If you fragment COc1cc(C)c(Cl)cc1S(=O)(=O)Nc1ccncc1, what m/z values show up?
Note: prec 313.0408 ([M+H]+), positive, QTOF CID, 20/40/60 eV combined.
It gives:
67.0417 | 15; 89.0387 | 9 (C7H5+); 91.0543 | 17 (C7H7+); 93.0450 | 10 (C5H5N2+); 94.0527 | 40 (C5H6N2+); 108.0571 | 4; 112.0080 | 4; 125.0155 | 24 (C7H6Cl+)
157.0074 | 12 (C5H5N2O2S+); 233.0481 | 6; 313.0416 | 100 (C13H14ClN2O3S+)
Ion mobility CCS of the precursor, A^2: 172.7
